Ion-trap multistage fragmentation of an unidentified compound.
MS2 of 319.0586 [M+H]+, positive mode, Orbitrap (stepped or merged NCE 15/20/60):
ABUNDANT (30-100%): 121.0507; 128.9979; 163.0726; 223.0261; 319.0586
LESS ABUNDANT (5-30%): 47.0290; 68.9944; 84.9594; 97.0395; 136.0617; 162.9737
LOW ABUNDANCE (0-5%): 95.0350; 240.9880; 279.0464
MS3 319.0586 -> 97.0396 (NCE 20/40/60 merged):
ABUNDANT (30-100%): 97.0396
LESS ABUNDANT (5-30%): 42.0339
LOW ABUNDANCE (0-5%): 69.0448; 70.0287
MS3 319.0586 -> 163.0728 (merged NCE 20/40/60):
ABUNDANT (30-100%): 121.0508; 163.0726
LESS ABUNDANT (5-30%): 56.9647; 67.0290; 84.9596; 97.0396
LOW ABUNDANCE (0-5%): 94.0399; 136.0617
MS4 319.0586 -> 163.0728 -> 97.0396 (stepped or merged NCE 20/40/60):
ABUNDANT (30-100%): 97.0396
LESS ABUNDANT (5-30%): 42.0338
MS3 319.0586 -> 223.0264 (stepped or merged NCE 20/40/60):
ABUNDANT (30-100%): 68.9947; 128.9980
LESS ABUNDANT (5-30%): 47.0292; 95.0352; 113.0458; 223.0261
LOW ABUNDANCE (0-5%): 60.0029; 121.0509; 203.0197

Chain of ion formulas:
C10H10F3N6OS+ -(C4H4N2O)-> C6H6F3N4S+
FORMULA	C10H9F3N6OS
SMILES	CC(SC(F)(F)F)C(=O)Nc1ncnn1-c1ncccn1
